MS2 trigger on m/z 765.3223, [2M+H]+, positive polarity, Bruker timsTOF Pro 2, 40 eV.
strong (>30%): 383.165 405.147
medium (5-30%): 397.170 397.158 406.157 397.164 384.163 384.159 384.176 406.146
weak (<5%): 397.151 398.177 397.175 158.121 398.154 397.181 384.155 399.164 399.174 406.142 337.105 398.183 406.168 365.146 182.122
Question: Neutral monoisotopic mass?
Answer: 382.1562
Question: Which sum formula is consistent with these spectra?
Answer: C18H26N2O5S
Question: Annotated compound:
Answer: ethyl 1-[3-(4-methylbenzenesulfonamido)propanoyl]piperidine-4-carboxylate
Question: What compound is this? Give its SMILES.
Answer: CCOC(=O)C1CCN(C(=O)CCNS(=O)(=O)c2ccc(C)cc2)CC1
